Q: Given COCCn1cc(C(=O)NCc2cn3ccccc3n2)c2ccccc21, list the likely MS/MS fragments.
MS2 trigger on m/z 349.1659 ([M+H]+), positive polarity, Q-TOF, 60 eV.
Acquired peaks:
(89.0386 5) / (105.0452 10)
(115.0544 10) <C9H7+> / (116.0498 27) <C8H6N+>
(129.0577 6) <C9H7N+> / (130.0654 8) <C9H8N+>
(131.0621 13) <C8H7N2+> / (142.0654 4) <C10H8N+>
(144.0451 100) <C9H6NO+> / (158.0607 7) <C10H8NO+>
(170.0608 15) <C11H8NO+> / (202.0868 39) <C12H12NO2+>
